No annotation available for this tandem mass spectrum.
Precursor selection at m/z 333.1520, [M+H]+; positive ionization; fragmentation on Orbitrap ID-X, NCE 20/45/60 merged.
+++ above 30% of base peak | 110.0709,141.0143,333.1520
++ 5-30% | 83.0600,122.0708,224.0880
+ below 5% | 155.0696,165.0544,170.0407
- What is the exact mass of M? 332.1449
- Major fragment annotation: 224.0880 C12H12F2NO+, 141.0143 C7H3F2O+, 122.0708 C6H8N3+, 110.0709 C5H8N3+
- What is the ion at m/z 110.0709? C5H8N3+
- Molecular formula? C17H18F2N4O
- Which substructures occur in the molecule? amide; aniline nitrogen; benzene ring; piperidine; pyrimidine; aryl fluoride
- Deduced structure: Cc1cc(NC2CCN(C(=O)c3c(F)cccc3F)CC2)ncn1
